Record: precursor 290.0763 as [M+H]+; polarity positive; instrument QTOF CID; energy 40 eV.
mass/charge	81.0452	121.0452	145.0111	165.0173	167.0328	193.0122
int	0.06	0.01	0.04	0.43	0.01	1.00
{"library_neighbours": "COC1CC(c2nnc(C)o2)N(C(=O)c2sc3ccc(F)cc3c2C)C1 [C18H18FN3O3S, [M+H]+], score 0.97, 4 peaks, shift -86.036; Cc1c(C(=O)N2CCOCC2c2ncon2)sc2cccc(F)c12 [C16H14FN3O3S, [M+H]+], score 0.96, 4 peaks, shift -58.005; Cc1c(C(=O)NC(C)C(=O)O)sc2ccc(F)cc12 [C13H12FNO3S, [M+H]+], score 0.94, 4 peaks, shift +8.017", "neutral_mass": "289.0685", "candidate_formulas": "C6H14ClF2N7S (+0.8 ppm), C14H12FN3OS (+1.8 ppm), C13H14ClF2NO2 (+3.2 ppm), C12H16ClNO5 (-9.3 ppm); 45 CHNOPSFCl formulas within 10 ppm", "formula": "C14H12FN3OS", "fragments": "193.0122 C10H6FOS+, 165.0173 C9H6FS+, 145.0111 C9H5S+, 81.0452 C4H5N2+", "smiles": "Cc1c(C(=O)NCc2ncc[nH]2)sc2cccc(F)c12"}
